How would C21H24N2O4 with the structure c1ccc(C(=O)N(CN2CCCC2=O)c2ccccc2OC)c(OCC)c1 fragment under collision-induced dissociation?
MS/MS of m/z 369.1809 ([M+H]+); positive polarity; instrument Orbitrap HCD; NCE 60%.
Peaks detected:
# M/Z;I(rel);label
69.033;19;C4H5O+
70.065;65;C4H8N+
93.069;14;C7H9+
98.060;90;C5H8NO+
121.028;47;C7H5O2+
121.064;100;C8H9O+
131.049;20;C9H7O+
149.059;31;C9H9O2+
